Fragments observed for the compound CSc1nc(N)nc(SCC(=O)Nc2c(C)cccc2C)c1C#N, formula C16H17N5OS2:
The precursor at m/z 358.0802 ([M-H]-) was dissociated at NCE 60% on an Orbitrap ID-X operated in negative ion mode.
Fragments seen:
strong (>30%): 65.014 90.009 163.008 [C6H3N4S-] 196.995 [C6H5N4S2-]
medium (5-30%): 57.975 [CNS-] 133.015 135.997 [C5H2N3S-] 138.012 [C5H4N3S-] 148.992 [C5HN4S-] 181.018 195.987 236.093
